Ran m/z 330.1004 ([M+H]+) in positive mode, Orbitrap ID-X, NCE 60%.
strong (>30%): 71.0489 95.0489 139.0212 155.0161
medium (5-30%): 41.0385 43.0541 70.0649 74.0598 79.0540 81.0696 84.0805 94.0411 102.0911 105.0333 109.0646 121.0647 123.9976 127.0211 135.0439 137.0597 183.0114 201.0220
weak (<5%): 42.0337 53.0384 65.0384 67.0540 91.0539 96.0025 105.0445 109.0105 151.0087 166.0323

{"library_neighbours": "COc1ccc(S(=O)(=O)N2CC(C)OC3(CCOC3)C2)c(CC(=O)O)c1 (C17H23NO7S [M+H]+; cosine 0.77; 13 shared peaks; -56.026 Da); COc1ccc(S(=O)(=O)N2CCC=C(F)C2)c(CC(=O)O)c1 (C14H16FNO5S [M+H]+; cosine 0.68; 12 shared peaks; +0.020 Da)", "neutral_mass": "329.0933", "candidate_formulas": "C14H19NO6S (-0.6 ppm), C12H17Cl2N7 (+2.7 ppm), C15H20FNO2S2 (+3.6 ppm), C12H16ClF4N3O (+4.0 ppm), C11H20FNO7S (-4.0 ppm); 29 CHNOPSFCl formulas within 5 ppm", "formula": "C14H19NO6S", "precursor_ion": "C14H20NO6S+", "smiles": "COc1ccc(S(=O)(=O)N(C)C2CCOC2)c(CC(=O)O)c1"}
